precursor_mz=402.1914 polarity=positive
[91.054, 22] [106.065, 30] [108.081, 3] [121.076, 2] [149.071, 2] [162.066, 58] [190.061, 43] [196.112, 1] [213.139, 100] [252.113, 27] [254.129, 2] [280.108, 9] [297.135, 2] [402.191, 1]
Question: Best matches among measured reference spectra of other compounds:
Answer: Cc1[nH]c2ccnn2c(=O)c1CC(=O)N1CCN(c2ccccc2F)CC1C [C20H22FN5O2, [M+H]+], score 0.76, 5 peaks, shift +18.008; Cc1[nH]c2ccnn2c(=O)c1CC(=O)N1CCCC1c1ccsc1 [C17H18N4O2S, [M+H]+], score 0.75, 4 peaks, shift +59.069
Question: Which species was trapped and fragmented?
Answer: [M+H]+
Question: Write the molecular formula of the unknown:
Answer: C23H23N5O2
Question: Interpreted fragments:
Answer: 213.139 C14H17N2+; 190.061 C9H8N3O2+; 162.066 C8H8N3O+; 106.065 C7H8N+; 91.054 C7H7+
Question: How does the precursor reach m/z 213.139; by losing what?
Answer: C9H7N3O2
Question: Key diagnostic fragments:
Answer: 91.054 = benzyl/tropylium
Question: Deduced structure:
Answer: Cc1nc2cc[nH]n2c(=O)c1CC(=O)N(Cc1ccccc1)C(C)c1ccccn1
Question: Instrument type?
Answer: Orbitrap ID-X
Question: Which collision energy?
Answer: NCE 30%
